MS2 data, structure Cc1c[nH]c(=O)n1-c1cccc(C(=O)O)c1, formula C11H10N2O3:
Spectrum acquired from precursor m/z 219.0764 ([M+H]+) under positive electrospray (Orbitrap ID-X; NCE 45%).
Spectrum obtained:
103.0541,38 104.0494,25 117.0574,34 118.0651,101 130.0652,303 131.0730,25 145.0761,196 146.0602,33
173.0712,999 191.0816,62 201.0661,50 219.0768,55
